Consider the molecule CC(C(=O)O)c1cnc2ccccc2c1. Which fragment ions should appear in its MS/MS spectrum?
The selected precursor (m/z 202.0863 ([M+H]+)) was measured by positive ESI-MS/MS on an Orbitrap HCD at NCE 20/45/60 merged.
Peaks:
202.0863 100
187.0629 6
174.0915 5
170.0599 7
157.0886 28
156.0805 66
143.0728 2
129.0571 10
